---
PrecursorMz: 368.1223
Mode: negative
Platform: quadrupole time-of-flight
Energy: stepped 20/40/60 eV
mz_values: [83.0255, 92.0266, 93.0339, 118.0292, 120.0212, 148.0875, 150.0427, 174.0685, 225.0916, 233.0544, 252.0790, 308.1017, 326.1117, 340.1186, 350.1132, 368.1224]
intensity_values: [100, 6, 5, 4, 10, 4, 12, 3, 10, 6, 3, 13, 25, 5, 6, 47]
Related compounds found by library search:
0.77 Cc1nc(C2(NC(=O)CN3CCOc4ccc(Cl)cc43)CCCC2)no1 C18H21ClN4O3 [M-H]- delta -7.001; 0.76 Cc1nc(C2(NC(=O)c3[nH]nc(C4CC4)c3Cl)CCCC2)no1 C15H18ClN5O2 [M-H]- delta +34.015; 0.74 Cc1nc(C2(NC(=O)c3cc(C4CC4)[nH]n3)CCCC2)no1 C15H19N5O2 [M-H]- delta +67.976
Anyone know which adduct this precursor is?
[M-H]-
Which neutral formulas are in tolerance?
C12H19ClF3N7O (+1.1 ppm), C17H18F3N3O3 (-1.2 ppm), C15H15F4N7 (-7.9 ppm), C19H25ClFNOS (-9.1 ppm); 95 CHNOPSFCl formulas within 10 ppm
What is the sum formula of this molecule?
C17H18F3N3O3
Fragment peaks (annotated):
350.1132 C17H15F3N3O2-; 326.1117 C15H15F3N3O2-; 308.1017 C15H13F3N3O-; 150.0427 C7H6N2O2-; 148.0875 C8H10N3-; 118.0292 C7H4NO-; 93.0339 C6H5O-; 83.0255 C3H3N2O-
functional_groups:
amide, benzene ring, trifluoromethyl
Predicted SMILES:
Cc1nc(C2(NC(=O)c3ccc(OCC(F)(F)F)cc3)CCCC2)no1
